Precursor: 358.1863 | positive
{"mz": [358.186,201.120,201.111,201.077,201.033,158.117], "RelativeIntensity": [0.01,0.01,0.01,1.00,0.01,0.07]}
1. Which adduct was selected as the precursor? [M+H]+
2. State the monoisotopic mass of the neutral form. 357.1801
3. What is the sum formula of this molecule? C18H23N5O3
4. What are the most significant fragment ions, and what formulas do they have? 201.077 C10H9N4O+, 158.117 C8H16NO2+
5. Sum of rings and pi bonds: 10
6. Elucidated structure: C1CCOCC12CN(C(=O)Nc1cc(C)nn1-c1ccccn1)CCO2
7. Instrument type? Orbitrap ID-X
8. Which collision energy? 15% (normalized)
